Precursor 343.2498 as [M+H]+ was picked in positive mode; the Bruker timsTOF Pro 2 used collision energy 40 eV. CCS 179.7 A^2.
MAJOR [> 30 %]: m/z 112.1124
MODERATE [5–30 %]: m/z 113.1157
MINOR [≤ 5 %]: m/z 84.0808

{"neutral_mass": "342.2420", "formula": "C20H30N4O", "fragments": "112.1124 C7H14N+", "name": "3-(2-{4-[(1-methylpiperidin-2-yl)methyl]piperazin-1-yl}ethoxy)benzonitrile", "smiles": "CN1CCCCC1CN1CCN(CCOc2cccc(C#N)c2)CC1"}
